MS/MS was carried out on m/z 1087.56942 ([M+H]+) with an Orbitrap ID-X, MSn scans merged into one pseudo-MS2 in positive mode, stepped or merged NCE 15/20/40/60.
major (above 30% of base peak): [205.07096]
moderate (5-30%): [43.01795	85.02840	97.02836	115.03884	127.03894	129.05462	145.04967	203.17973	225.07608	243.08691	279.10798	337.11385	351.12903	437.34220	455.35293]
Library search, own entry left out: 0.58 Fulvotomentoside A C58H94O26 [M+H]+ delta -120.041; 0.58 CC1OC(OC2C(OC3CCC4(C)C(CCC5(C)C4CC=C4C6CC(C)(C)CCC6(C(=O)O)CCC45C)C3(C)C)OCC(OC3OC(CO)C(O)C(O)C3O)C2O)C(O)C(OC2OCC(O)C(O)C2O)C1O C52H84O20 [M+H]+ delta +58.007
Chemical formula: C54H86O22
What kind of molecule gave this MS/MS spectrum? Terpene glycosides
Which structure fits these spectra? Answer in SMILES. CC(=O)OC1C(O)COC(OC2C(C)OC(OC3C(OC4C(OC5CCC6(C)C(CCC7(C)C6CC=C6C8CC(C)(C)CCC8(C(=O)O)CCC67C)C5(C)CO)OC(CO)C(O)C4O)OCC(O)C3O)C(O)C2O)C1O
